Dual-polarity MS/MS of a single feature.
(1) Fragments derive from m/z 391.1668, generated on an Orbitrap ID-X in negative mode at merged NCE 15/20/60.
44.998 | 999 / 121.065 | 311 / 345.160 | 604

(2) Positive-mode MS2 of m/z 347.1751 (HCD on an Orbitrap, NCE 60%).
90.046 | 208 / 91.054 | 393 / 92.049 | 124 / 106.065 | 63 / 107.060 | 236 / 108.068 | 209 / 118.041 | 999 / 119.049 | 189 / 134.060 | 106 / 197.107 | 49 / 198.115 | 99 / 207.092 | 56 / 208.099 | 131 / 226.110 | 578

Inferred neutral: 346.1686 from 391.1668 as [M+HCOO]-; 346.1678 from 347.1751 as [M+H]+
formula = C22H22N2O2
fragments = from the [M+HCOO]- precursor, 345.160 C22H21N2O2-; 121.065 C8H9O-
smiles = Cc1ccc(OCc2ccc(C(=O)NCc3cccnc3)cc2)cc1C
